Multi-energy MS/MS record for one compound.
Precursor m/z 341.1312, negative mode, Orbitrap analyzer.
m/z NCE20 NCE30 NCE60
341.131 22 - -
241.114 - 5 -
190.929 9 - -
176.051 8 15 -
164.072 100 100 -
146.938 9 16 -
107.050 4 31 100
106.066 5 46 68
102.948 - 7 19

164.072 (C9H10NO2-) is most intense at low collision energy but is overtaken by 107.050 (C7H7O-) at high collision energy.
adduct	[M-H]-
formula	C19H19FN2O3
smiles	Cc1ccccc1OCC(=O)NC1CC(=O)N(c2ccc(F)cc2)C1
